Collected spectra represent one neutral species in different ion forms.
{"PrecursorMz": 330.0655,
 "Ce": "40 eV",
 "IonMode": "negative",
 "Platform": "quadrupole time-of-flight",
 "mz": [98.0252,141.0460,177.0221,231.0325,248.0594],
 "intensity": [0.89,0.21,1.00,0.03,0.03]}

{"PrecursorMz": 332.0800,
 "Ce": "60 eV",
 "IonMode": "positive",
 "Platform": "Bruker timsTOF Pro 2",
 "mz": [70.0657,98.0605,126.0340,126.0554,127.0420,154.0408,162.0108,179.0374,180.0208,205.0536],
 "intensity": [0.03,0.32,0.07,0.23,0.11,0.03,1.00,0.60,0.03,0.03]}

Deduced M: 331.0728 from 330.0655 as [M-H]-, 331.0727 from 332.0800 as [M+H]+.
1. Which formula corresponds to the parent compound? C16H14ClN3O3
2. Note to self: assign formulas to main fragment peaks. from the [M-H]- precursor, 248.0594 C12H11ClN3O-; 177.0221 C9H6ClN2-; 141.0460 C9H5N2-; 98.0252 C4H4NO2-
3. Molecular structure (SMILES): CC(C(=O)Nc1cc(Cl)c2ccccc2n1)N1C(=O)CCC1=O
